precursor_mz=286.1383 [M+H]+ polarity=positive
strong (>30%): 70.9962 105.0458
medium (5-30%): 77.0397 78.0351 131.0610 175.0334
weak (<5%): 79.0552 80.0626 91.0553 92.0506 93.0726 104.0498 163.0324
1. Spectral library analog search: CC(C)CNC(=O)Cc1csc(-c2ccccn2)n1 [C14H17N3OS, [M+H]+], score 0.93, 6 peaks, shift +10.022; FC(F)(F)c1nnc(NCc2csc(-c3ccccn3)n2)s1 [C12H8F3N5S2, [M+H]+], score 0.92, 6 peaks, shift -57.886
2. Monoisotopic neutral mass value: 285.1300
3. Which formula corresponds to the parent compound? C16H19N3S
4. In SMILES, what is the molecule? c1ccc(-c2nc(CNC3CC4(CCC4)C3)cs2)nc1
5. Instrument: Bruker timsTOF Pro 2
6. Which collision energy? 60 eV
